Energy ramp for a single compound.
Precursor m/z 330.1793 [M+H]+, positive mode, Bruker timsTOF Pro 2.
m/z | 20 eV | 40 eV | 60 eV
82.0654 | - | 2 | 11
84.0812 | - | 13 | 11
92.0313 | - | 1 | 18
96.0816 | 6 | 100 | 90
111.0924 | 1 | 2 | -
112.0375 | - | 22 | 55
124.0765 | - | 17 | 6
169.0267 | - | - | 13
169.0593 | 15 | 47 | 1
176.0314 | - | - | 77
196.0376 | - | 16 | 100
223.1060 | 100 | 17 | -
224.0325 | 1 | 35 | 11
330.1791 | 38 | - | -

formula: C16H22F3N3O
smiles: Cc1ccc(NC2CCN(CC(=O)NCC(F)(F)F)CC2)cc1
name: 2-{4-[(4-methylphenyl)amino]piperidin-1-yl}-N-(2,2,2-trifluoroethyl)acetamide
